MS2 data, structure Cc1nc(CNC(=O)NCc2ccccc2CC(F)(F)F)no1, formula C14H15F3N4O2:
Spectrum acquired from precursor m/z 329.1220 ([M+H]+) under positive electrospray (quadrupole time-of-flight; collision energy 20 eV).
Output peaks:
n & mz & abundance & Annotation \\
1 & 173.057 & 0.18 & C9H8F3+ \\
2 & 114.067 & 1.00 & C4H8N3O+ \\
Ion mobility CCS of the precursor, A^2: 167.8
